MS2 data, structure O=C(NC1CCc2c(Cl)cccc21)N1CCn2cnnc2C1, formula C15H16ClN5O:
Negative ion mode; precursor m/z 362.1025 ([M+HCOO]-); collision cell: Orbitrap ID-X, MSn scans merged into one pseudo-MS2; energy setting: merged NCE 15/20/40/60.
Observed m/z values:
# + up to 5%
68.025; 82.041
# ++ 5 to 30%
44.998
# +++ over 30%
81.033; 123.068; 316.096
